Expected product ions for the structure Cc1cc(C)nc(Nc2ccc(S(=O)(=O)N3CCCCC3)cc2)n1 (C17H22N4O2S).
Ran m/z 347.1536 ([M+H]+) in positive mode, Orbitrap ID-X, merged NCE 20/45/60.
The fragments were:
347.1534, 100% <C17H23N4O2S+>
198.1022, 97% <C12H12N3+>
199.1101, 39% <C12H13N3+>
231.1000, 8%
214.0973, 6%
84.0804, 5% <C5H10N+>
200.1178, 3% <C12H14N3+>
